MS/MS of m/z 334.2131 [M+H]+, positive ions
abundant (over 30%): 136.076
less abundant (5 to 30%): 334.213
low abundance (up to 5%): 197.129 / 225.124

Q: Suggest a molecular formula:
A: C18H27N3O3
Q: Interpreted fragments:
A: 136.076 C8H10NO+
Q: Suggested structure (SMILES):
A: Cn1ccc(C(=O)N2CCC(C3CCC(C(N)=O)O3)CC2)c1CC
Q: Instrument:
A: Bruker timsTOF Pro 2
Q: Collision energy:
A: 20 eV
Q: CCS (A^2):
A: 175.9
